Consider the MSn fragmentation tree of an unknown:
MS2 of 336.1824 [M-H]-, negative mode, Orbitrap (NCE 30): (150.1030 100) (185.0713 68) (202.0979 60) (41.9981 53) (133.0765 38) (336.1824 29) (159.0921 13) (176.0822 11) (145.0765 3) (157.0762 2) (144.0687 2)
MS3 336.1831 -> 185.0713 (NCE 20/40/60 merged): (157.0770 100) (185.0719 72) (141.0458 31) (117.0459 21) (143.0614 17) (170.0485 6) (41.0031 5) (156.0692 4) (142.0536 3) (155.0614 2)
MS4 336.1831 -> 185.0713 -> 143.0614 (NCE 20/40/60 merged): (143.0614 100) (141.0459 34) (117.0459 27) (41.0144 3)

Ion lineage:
C19H22N5O- -(C8H13N3)-> C11H9N2O- -(C2H2O)-> C9H7N2-
1. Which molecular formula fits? C19H23N5O
2. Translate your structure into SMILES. c12ccccc1nc(CC)n2CC(=O)N1CCCCC1c1ncc[nH]1
